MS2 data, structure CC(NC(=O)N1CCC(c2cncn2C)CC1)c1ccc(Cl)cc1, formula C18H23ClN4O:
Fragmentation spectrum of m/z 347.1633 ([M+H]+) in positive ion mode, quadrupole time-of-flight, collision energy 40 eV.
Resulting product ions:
m/z 166.134,1.000 [C9H16N3+]  139.031,0.561 [C8H8Cl+]  192.114,0.133 [C10H14N3O+]  103.055,0.124 [C8H7+]  164.082,0.116 [C8H10N3O+]  84.081,0.067 [C5H10N+]  209.140,0.066 [C10H17N4O+]  83.061,0.051 [C4H7N2+]  149.108,0.050 [C9H13N2+]  108.081,0.023 [C7H10N+].
CCS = 176.9
